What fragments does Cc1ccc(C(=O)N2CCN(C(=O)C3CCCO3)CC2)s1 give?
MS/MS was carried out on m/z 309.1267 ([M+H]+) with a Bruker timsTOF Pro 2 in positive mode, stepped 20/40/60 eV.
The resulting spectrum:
71.0492, 0.03 "C4H7O+"; 97.0108, 0.04 "C5H5S+"; 125.0058, 1.00 "C6H5OS+"; 127.0024, 0.05; 211.0905, 0.06 "C10H15N2OS+"; 309.1264, 0.08 "C15H21N2O3S+"
